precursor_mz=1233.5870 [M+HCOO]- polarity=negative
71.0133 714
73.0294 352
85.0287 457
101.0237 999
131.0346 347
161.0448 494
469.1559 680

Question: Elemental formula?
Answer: C58H92O25
Question: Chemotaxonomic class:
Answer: Lipids and lipid-like molecules > Prenol lipids
Question: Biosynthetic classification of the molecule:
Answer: Terpenoids > Triterpenoids
Question: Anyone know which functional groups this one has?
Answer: ester, alcohol, glycoside
Question: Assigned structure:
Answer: C1CC(=C)CC2C3=CCC4C5(C)CCC(OC6OCC(O)C(O)C6OC6OC(C)C(O)C(O)C6O)C(C)(C)C5CCC4(C)C3(C)CCC12C(=O)OC1OC(COC2OC(CO)C(OC3OC(C)C(O)C(O)C3O)C(O)C2O)C(O)C(O)C1O
Question: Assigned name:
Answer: ciwujianoside B
Question: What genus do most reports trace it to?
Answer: Eleutherococcus
Question: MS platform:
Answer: Orbitrap ID-X
Question: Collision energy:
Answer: NCE 15/20/60 merged
